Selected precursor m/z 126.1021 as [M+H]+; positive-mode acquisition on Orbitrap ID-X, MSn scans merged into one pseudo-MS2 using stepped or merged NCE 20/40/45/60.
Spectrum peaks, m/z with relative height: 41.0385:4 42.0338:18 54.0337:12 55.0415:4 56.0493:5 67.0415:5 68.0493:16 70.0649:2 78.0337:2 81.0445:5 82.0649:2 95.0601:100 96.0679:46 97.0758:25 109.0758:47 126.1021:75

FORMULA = C6H11N3
SMILES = Cn1cncc1CCN
NAME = 3-Methylhistamine
